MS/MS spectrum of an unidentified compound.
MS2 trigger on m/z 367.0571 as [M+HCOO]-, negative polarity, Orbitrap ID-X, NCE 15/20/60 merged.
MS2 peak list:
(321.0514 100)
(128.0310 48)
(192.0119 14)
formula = C15H12F2N2O2S
smiles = Fc1cc(F)cc(NC(=S)NCc2ccc3c(c2)OCO3)c1
